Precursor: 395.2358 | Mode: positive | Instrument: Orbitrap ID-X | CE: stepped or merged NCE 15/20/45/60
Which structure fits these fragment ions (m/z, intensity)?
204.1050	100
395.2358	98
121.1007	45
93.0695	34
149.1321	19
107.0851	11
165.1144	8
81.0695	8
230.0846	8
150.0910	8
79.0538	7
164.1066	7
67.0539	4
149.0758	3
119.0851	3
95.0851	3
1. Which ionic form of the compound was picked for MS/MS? [M+H]+
2. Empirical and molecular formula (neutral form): C21H34N2O3S
3. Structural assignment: O=C(NCC12CC3CC(CC(C3)C1)C2)N1CCC2(CC1)CCS(=O)(=O)CC2
